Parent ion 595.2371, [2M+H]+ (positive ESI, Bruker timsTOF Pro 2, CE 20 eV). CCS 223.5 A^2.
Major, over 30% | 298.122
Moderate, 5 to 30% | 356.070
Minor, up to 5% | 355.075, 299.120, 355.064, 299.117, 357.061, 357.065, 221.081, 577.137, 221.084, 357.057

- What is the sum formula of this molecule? C13H19N3O3S
- Which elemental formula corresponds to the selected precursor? C26H39N6O6S2+
